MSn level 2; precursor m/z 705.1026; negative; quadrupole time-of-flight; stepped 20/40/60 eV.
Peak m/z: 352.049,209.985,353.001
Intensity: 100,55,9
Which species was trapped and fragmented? [2M-H]-
Neutral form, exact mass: 353.0545
Chemical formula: C13H14F3NO5S
Which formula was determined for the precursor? C26H27F6N2O10S2-
How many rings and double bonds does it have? 6
